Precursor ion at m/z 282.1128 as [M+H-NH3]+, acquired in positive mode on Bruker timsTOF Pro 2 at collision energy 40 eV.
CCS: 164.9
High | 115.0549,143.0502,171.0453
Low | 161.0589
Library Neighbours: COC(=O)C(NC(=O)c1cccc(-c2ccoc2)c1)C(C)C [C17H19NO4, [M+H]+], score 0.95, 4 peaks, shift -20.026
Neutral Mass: 298.1317
Formula: C17H18N2O3
Precursor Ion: C17H16NO3+
Rdbe: 10
Smiles: NC(=O)C1CCCCN1C(=O)c1cccc(-c2ccoc2)c1
Name: 1-[3-(furan-3-yl)benzoyl]piperidine-2-carboxamide
